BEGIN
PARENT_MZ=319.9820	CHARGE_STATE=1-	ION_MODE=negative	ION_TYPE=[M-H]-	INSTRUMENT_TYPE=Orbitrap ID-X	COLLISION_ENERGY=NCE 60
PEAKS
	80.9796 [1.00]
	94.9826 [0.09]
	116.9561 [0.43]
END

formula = C11H12ClNO4S2
smiles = c1(Cl)ccc(S(=O)(=O)NCC(OC)c2ccco2)s1
